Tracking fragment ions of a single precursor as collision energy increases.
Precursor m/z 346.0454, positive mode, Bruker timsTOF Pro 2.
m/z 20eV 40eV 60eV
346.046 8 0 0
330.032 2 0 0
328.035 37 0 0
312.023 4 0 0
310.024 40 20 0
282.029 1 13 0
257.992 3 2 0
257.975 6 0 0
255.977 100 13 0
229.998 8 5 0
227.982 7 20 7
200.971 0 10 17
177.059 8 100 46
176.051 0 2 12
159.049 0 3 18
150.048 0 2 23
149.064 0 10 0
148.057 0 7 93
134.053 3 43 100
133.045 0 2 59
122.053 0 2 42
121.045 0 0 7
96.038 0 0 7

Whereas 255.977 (C10H8BrFNO+) is the most intense fragment under gentle conditions, 134.053 (C9H7F+) prevails under harsh ones.
{"adduct": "[M+H]+", "fragments": "328.035 C14H16BrFNO2+; 310.024 C14H14BrFNO+; 282.029 C13H14BrFN+; 255.977 C10H8BrFNO+; 227.982 C9H8BrFN+; 200.971 C8H7BrF+; 177.059 C10H8FNO+; 176.051 C10H7FNO+", "formula": "C14H17BrFNO3", "smiles": "CC(C)(O)C(O)C(=O)N1CCc2cc(Br)c(F)cc2C1", "name": "1-(6-bromo-7-fluoro-1,2,3,4-tetrahydroisoquinolin-2-yl)-2,3-dihydroxy-3-methylbutan-1-one"}
